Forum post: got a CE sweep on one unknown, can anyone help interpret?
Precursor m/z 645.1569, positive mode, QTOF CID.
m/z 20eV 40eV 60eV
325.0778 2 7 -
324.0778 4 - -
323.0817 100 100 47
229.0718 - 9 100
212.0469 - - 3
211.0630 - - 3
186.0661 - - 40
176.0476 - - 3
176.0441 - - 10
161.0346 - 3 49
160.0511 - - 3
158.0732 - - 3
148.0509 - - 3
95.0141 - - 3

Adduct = [2M+H]+
Fragments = 229.0718 C11H9N4O2+
Formula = C13H14N4O4S
Name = 4-{3-[2-(ethanesulfonyl)ethyl]-1,2,4-oxadiazol-5-yl}-2,3-dihydro-1H-1,3-benzodiazol-2-one
Smiles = CCS(=O)(=O)CCc1noc(-c2cccc3[nH]c(=O)[nH]c23)n1
